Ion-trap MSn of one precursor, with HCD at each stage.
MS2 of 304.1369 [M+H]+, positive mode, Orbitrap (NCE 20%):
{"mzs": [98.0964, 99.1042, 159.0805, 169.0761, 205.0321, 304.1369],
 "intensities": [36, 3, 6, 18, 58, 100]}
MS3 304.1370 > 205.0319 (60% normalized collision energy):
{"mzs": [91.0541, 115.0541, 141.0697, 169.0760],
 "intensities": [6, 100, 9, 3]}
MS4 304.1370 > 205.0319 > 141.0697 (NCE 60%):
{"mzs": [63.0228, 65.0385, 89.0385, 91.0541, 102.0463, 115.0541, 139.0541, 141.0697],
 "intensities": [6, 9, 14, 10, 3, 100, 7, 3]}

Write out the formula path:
C17H22NO2S+ -(C6H13N)-> C11H9O2S+ -(O2S)-> C11H9+
Formula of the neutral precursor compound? C17H21NO2S. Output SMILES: Cc1ccc2cc(S(=O)(=O)N3CCC(C)CC3)ccc2c1.
